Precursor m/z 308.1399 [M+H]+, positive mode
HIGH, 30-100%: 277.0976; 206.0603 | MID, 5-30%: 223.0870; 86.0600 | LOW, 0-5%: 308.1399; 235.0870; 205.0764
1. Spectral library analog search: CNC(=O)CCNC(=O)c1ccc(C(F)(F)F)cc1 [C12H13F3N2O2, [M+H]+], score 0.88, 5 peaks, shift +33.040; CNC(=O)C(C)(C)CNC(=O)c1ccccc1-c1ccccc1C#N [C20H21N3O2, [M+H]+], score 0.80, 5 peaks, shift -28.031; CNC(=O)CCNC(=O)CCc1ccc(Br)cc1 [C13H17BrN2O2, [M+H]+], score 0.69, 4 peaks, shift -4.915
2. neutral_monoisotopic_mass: 307.1321
3. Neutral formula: C18H17N3O2
4. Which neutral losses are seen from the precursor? CH5N (methylamine) to 277.0976
5. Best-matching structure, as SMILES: c1cccc(C#N)c1-c1ccccc1C(=O)NCCC(=O)NC
6. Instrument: Orbitrap ID-X
7. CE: NCE 20%
